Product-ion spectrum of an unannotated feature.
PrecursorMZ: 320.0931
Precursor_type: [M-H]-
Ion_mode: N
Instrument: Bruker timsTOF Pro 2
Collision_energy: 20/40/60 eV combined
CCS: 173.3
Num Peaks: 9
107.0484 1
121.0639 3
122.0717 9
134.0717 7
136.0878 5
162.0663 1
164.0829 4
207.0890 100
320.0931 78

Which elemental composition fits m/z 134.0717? C7H8N3-. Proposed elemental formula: C14H16ClN5O2. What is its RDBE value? 9. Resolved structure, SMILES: CCc1nc(C2COCC2NC(=O)c2ccncc2Cl)n[nH]1.
